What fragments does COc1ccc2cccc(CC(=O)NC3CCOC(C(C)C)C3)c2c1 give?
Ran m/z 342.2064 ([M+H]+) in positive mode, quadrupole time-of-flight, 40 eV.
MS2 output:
major: [171.0811 [C12H11O+]]
moderate: [109.1017 [C8H13+], 190.0078]
minor: [67.0544 [C5H7+], 81.0701 [C6H9+], 144.1385 [C8H18NO+], 162.0130, 199.0757 [C13H11O2+]]
